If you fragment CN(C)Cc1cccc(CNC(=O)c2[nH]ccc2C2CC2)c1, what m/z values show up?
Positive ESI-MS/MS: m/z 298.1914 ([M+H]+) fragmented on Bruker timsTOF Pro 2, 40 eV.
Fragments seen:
224.108 19 C15H14NO+
209.084 12 C14H11NO+
208.112 12
206.097 39
183.069 22 C12H9NO+
181.091 14
179.086 21
168.082 12
167.076 14
146.061 41 C9H8NO+
143.086 24
129.070 23 C10H9+
128.063 25
120.081 91 C8H10N+
106.067 59 C7H8N+
105.070 100 C8H9+
103.055 13 C8H7+
79.055 15 C6H7+
Collision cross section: 171.2
